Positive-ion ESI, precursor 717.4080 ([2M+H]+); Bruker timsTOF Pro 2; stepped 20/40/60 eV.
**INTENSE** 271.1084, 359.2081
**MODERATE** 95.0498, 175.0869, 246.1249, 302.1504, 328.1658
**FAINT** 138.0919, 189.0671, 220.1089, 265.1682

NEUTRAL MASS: 358.2005
FORMULA: C19H26N4O3
FRAGMENTS: 359.2081 C19H27N4O3+; 328.1658 C18H22N3O3+; 302.1504 C16H20N3O3+; 246.1249 C13H16N3O2+; 220.1089 C11H14N3O2+; 175.0869 C10H11N2O+; 138.0919 C8H12NO+; 95.0498 C6H7O+
RDBE: 9
GROUPS: amide; lactam; furan; pyrazole
SMILES: CCN(Cc1occc1C)C(=O)C1CCC(=O)N(C)C1c1ccnn1C
